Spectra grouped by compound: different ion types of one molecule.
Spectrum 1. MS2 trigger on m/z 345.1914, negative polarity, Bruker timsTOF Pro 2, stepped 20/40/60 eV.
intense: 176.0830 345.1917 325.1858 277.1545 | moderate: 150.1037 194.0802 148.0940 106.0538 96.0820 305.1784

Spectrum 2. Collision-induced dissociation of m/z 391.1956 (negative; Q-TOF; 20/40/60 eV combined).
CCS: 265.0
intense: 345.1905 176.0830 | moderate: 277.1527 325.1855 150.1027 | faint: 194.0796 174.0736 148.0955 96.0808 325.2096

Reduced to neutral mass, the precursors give 346.1987 from 345.1914 as [M-H]-, 346.1974 from 391.1956 as [M+HCOO]-.
Proposed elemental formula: C16H25F3N4O
Assign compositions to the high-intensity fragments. from the [M+HCOO]- precursor, 345.1905 C16H24F3N4O-; 194.0796 C8H11F3NO-; 176.0830 C9H10N3O-; 174.0736 C8H10F2NO-; 150.1027 C8H12N3-
Structure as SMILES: C(CC(C)(C)C)(NC(=O)N1CCCCC1c1cn[nH]c1)C(F)(F)F
Which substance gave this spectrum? 2-(1H-pyrazol-4-yl)-N-(1,1,1-trifluoro-4,4-dimethylpentan-2-yl)piperidine-1-carboxamide
